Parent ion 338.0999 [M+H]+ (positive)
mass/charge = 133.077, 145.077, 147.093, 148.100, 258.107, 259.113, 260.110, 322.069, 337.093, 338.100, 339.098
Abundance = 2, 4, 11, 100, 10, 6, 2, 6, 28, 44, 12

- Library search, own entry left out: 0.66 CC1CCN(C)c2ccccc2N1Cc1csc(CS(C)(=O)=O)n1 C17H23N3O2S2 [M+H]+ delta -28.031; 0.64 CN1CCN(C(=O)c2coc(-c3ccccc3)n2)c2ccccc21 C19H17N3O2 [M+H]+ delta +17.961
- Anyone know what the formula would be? C15H19N3O2S2
- What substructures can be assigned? sulfone; aniline nitrogen; benzene ring; thiazole
- Suggested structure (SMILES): CN1CCN(Cc2csc(CS(C)(=O)=O)n2)c2ccccc21
- Which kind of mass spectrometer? Bruker timsTOF Pro 2
- Energy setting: 20 eV
- CCS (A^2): 166.9
